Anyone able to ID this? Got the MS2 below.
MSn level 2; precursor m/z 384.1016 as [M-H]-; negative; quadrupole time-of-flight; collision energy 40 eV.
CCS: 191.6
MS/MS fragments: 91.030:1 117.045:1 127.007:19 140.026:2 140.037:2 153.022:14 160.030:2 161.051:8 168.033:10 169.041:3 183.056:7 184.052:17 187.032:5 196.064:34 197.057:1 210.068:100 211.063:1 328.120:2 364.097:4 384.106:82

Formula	C19H17ClFN5O
Rdbe	13
Groups	amide; aniline nitrogen; benzene ring; pyridine; piperazine; pyrazole; aryl fluoride
Smiles	O=C(c1c[nH]nc1-c1ccccc1F)N1CCN(c2ncccc2Cl)CC1
